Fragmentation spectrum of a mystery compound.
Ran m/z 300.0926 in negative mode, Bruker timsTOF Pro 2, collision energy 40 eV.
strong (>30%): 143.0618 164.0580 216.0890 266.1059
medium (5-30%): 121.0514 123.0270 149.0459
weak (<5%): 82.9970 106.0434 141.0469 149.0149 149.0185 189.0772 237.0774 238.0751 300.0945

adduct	[M-H]-
formula	C14H15N5OS
smiles	Cn1ncc2c(=O)[nH]c(N3CCCC3c3cccs3)nc21
